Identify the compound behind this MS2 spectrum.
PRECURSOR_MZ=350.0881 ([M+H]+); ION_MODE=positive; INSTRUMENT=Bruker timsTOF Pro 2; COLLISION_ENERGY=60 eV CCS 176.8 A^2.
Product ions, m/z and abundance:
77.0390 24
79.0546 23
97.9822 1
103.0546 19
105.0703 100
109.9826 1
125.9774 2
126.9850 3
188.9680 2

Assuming [M+H]+, subtracting the adduct gives 350.0881 - 1.0073 = 349.0808 Da for the neutral.
formula_candidates=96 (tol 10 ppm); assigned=C17H19NO3S2; error=+0.5 ppm; rdbe=9
With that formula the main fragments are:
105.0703 C8H9+, loss of C9H11NO3S2
103.0546 C8H7+, loss of C9H13NO3S2
79.0546 C6H7+, loss of C11H13NO3S2
77.0390 C6H5+, loss of C11H15NO3S2; phenyl
Fragment-to-structure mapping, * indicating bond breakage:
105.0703 *Cc1cccc(C)c1
103.0546 *Cc1cccc(C)c1
79.0546 *c1cccc(*)c1
77.0390 *c1cccc(*)c1
Taken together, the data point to Cc1cccc(CN(C(=O)c2sccc2S(C)(=O)=O)C2CC2)c1 (C17H19NO3S2).
